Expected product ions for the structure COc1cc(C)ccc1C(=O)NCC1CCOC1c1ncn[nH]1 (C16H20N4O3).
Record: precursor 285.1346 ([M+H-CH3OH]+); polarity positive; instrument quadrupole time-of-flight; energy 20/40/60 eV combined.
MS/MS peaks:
tall [over 30%]:
116.0504 [C8H6N+], 201.1032
medium [5 to 30%]:
86.0601 [C4H8NO+], 89.0390 [C7H5+], 183.0928, 285.1367 [C15H17N4O2+]
short [up to 5%]:
68.0492 [C4H6N+], 183.0858
